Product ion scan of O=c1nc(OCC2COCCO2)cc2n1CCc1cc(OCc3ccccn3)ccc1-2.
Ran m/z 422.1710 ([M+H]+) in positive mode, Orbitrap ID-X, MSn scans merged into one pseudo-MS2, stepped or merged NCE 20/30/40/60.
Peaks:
ABUNDANT [30-100%] at m/z 93.0572 [C6H7N+],130.0651,201.0660 [C11H9N2O2+],202.0738 [C11H10N2O2+],230.0689 [C12H10N2O3+],322.1189 [C18H16N3O3+].
LESS ABUNDANT [5-30%] at m/z 57.0334 [C3H5O+],101.0594 [C5H9O2+].
